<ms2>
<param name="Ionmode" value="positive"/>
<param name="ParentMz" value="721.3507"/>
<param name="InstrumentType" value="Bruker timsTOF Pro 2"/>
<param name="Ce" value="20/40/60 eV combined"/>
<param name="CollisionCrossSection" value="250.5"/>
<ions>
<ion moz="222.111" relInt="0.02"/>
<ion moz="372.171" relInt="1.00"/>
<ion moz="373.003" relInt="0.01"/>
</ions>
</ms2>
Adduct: [2M+Na]+
Neutral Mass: 349.1802
Formula: C18H24FN3O3
Smiles: CCC(O)(CC)CNC(=O)CCc1nc(-c2ccc(F)c(C)c2)no1
